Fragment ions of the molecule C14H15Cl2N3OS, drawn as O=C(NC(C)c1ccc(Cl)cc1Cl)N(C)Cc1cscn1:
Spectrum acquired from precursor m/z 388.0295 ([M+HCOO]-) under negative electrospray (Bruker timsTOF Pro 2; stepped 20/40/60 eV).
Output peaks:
112.008 / 5.3, 127.032 / 48.9, 178.008 / 2.2, 342.024 / 100.0, 342.056 / 2.4
